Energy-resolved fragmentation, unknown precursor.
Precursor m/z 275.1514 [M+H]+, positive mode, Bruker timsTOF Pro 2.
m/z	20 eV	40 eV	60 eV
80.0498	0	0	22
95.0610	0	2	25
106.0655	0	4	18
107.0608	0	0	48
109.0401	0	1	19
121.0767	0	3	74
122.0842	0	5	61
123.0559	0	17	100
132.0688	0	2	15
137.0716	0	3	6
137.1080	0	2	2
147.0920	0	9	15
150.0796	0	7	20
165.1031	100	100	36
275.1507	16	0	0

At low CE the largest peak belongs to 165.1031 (C9H13N2O+); by high CE, 123.0559 (C6H7N2O+) is largest.
Annotate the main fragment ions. 165.1031 C9H13N2O+, 150.0796 C8H10N2O+, 147.0920 C9H11N2+, 132.0688 C8H8N2+, 123.0559 C6H7N2O+, 122.0842 C7H10N2+, 121.0767 C7H9N2+, 109.0401 C5H5N2O+
What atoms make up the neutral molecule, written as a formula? C14H18N4O2
What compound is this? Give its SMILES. Cn1cc(C(=O)Nc2ccncc2O)c(C(C)(C)C)n1
